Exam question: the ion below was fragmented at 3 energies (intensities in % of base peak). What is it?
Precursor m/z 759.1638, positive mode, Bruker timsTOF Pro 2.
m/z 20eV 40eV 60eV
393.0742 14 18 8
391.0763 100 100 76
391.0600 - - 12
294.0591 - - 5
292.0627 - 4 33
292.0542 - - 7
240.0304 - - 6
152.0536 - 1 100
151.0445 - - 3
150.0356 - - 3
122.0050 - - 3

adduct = [2M+Na]+
fragments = 152.0536 C8H10NS+
formula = C16H20N2O4S2
smiles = COc1cc(OC)cc(S(=O)(=O)NC(c2ncc(C)s2)C2CC2)c1
